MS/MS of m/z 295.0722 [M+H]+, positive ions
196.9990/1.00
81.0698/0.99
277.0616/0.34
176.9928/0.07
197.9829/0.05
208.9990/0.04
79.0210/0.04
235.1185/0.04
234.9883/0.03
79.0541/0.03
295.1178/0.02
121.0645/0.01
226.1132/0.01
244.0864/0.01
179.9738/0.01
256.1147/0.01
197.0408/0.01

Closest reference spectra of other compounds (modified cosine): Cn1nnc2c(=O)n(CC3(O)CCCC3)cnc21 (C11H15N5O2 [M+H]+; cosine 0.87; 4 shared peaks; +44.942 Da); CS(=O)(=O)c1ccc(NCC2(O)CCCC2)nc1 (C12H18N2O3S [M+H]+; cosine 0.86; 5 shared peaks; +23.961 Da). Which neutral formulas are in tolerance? C11H13F3N2O2S (-0.2 ppm), C10H15ClF4O3 (+1.2 ppm), C8H12ClFN6O3 (+2.0 ppm), C14H15FN2S2 (-3.9 ppm); 25 CHNOPSFCl formulas within 5 ppm. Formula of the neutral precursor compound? C11H13F3N2O2S. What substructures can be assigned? amide, alcohol, thiazole, trifluoromethyl. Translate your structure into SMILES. c1(C(=O)NCC2(O)CCCC2)ncsc1C(F)(F)F. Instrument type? Orbitrap ID-X. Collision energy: 20% (normalized).
